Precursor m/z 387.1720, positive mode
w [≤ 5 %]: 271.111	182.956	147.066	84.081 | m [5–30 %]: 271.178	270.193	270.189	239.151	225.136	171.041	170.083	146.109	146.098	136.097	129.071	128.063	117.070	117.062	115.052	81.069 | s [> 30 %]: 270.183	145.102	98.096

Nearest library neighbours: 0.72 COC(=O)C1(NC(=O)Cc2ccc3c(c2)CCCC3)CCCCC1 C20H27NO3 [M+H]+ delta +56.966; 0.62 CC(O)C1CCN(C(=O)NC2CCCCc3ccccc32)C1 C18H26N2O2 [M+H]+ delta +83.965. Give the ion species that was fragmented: [M+Na]+. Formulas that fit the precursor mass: C19H28N2O3S (+2.0 ppm), C16H27ClF2N4O (-3.8 ppm), C19H31ClF2S (+6.8 ppm), C15H30ClN4O2P (+9.0 ppm); 58 CHNOPSFCl formulas within 10 ppm. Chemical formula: C19H28N2O3S. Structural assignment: CS(=O)(=O)NCC1CCCCN1C(=O)Cc1ccc2c(c1)CCCC2. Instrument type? Bruker timsTOF Pro 2. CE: 60 eV. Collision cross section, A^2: 185.6.
